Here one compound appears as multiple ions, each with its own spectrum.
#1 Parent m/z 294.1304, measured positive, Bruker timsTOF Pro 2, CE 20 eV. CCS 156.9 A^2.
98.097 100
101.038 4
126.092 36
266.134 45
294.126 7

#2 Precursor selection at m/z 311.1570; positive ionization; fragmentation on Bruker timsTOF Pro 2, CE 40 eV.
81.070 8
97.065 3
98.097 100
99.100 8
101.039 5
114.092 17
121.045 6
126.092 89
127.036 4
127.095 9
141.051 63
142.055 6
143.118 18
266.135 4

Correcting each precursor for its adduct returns 310.1497 from 294.1304 as [M+H-NH3]+; 310.1497 from 311.1570 as [M+H]+.
Formula: C16H20F2N2O2
Fragments: from the [M+H-NH3]+ precursor, 266.134 C15H18F2NO+; 126.092 C7H12NO+; 101.038 C8H5+; 98.097 C6H12N+
Smiles: C(N)(=O)C1CCC(C)N(C(=O)CCc2cccc(F)c2F)C1
